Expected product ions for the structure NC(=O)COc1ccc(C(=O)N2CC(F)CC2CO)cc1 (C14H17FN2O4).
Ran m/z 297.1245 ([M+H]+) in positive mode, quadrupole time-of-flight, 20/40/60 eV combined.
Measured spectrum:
93.034: 13;
102.072: 7;
120.045: 5;
121.029: 100;
178.050: 87;
297.125: 4
CCS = 171.7
